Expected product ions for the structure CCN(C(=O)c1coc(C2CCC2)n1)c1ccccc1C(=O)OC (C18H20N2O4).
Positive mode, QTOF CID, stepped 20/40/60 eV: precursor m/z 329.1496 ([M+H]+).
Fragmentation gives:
abundant (>30%)	150.055 [C8H8NO2+] 213.066 [C12H9N2O2+] 241.097 [C14H13N2O2+] 269.129 [C16H17N2O2+] 297.124 [C17H17N2O3+] 329.150 [C18H21N2O4+]
less abundant (5-30%)	94.065 [C6H8N+] 114.034 [C8H4N+] 122.024 [C6H4NO2+] 122.060 [C7H8NO+] 130.065 [C9H8N+] 195.056 [C12H7N2O+]
Collision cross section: 175.1
